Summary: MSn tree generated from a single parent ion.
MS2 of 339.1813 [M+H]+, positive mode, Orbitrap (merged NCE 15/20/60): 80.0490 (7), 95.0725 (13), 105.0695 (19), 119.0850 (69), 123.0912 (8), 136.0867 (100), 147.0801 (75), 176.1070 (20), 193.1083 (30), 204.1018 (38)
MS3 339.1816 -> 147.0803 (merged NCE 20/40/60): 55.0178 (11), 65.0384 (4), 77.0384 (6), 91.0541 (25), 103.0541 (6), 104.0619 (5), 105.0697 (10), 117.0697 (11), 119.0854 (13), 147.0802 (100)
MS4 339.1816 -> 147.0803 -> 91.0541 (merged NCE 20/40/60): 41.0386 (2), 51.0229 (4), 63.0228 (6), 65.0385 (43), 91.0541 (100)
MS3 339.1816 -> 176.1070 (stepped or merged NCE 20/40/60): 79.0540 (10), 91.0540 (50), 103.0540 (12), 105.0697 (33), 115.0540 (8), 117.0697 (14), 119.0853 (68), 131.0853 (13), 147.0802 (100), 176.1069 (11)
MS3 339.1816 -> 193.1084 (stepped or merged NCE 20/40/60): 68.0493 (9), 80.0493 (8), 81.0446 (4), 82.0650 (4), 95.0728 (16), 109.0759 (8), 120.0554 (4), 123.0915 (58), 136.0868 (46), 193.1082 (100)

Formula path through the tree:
C19H23N4O2+ -(C9H12N4O)-> C10H11O+ -(C3H4O)-> C7H7+
C19H23N4O2+ -(C8H9N3O)-> C11H14NO+
C19H23N4O2+ -(C10H10O)-> C9H13N4O+
Formula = C19H22N4O2
Smiles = CCn1cccc1-c1noc(CNC(=O)CCc2cccc(C)c2)n1
